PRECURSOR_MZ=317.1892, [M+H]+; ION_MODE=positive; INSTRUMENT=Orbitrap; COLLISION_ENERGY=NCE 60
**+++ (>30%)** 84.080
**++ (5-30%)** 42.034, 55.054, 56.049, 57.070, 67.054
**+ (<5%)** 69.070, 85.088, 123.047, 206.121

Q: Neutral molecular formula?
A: C15H28N2O3S
Q: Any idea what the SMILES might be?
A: CC(C)CS(=O)(=O)C1CCN(C(=O)NC2CCCC2)CC1
